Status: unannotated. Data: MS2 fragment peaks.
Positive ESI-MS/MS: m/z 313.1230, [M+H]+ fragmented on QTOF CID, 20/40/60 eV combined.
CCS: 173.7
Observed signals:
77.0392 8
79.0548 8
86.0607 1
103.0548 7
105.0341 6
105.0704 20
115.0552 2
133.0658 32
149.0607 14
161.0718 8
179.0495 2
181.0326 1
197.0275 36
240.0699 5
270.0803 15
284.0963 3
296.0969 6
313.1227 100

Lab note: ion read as [M+H]+, so M = 313.1230 - 1.0073 = 312.1157 Da.
The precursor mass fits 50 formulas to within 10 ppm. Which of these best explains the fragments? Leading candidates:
C12H14F2N6O2 +3.5 ppm, 100%
C14H20N2O4S +4.3 ppm, 100%
C7H15ClF2N10 +6.2 ppm, 90%
C15H13FN6O +7.2 ppm, 92%
Candidates C14H20N2O4S and C12H14F2N6O2 explain the spectrum equally; C14H20N2O4S is correct (+4.3 ppm, RDBE 6).
MS2 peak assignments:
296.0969 C14H18NO4S+, loss of ammonia (H3N)
270.0803 C12H16NO4S+, loss of C2H5N
197.0275 C9H9O3S+, loss of C5H12N2O
133.0658 C9H9O+, loss of C5H12N2O3S
105.0704 C8H9+, loss of C6H12N2O4S
105.0341 C7H5O+, loss of C7H16N2O3S
103.0548 C8H7+, loss of C6H14N2O4S
79.0548 C6H7+, loss of C8H14N2O4S
77.0392 C6H5+, loss of C8H16N2O4S; phenyl
Structure: N1(S(=O)(=O)c2ccc3c(c2)CCCO3)CCOC(CN)C1 (C14H20N2O4S).
